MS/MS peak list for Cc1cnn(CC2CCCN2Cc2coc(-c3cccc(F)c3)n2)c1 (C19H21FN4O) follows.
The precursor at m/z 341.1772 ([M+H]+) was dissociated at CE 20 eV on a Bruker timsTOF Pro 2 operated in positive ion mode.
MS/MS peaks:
# DOMINANT (above 30% of base peak)
259.1247 [C15H16FN2O+]	341.1771 [C19H22FN4O+]
# INTERMEDIATE (5-30%)
176.0513 [C10H7FNO+]	220.1452
CCS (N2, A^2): 182.1
